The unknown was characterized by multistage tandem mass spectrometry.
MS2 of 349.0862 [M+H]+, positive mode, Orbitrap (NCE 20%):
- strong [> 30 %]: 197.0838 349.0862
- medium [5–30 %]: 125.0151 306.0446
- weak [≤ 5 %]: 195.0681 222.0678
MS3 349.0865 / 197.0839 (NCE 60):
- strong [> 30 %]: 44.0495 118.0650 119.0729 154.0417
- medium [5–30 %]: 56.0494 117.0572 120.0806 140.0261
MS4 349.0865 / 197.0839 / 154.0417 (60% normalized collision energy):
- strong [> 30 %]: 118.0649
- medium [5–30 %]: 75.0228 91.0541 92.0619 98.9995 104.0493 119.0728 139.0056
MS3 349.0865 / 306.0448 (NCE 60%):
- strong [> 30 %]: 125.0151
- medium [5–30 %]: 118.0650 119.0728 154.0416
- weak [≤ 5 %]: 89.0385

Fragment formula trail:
C18H19Cl2N2O+, minus C8H5ClO gives C10H14ClN2+, minus C2H5N gives C8H9ClN+
C18H19Cl2N2O+, minus C2H5N gives C16H14Cl2NO+
1. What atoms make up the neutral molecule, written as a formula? C18H18Cl2N2O
2. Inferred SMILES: O=C(Cc1ccc(Cl)cc1)N1CCN(c2ccc(Cl)cc2)CC1
3. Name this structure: 2-(4-chlorophenyl)-1-[4-(4-chlorophenyl)piperazin-1-yl]ethanone
